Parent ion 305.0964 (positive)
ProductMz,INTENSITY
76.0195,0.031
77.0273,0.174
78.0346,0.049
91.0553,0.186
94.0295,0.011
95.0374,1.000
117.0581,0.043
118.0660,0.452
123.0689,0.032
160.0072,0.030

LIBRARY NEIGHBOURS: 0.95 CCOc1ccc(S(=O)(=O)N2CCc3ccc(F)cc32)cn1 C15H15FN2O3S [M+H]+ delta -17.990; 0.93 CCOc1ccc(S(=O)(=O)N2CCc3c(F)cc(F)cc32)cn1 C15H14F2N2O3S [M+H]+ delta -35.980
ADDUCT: [M+H]+
CANDIDATE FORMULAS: C15H14ClFN4 (+0.1 ppm), C14H21ClO3S (-2.9 ppm), C15H16N2O3S (+3.2 ppm), C12H12N6O4 (-9.5 ppm); 60 CHNOPSFCl formulas within 10 ppm
FORMULA: C15H16N2O3S
FRAGMENTS: 123.0689 C7H9NO+, 118.0660 C8H8N+, 117.0581 C8H7N+, 95.0374 C5H5NO+, 91.0553 C7H7+, 78.0346 C5H4N+, 77.0273 C5H3N+, 76.0195 C5H2N+
SMILES: CCOc1ccc(S(=O)(=O)N2CCc3ccccc32)cn1
INSTRUMENT: Bruker timsTOF Pro 2
COLLISION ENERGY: 60 eV
CCS: 168.8
